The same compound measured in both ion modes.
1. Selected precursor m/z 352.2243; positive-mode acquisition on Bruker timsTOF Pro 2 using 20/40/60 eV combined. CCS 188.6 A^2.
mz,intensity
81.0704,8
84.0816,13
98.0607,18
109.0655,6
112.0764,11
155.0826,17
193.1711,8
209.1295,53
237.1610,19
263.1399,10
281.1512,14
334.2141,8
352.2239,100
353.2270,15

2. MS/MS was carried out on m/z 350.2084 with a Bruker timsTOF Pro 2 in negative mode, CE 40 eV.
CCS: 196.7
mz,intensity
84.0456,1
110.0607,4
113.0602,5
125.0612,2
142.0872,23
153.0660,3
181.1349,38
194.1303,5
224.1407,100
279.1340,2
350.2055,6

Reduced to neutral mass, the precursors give 351.2170 from 352.2243 as [M+H]+, 351.2157 from 350.2084 as [M-H]-.
Formula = C18H29N3O4
Fragments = from the [M+H]+ precursor, 281.1512 C14H21N2O4+, 237.1610 C13H21N2O2+, 209.1295 C11H17N2O2+, 155.0826 C7H11N2O2+, 98.0607 C5H8NO+
Smiles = N1(C(=O)N2CCCC2)CCCC(C(=O)NCC(CC2CC2)C(=O)O)C1
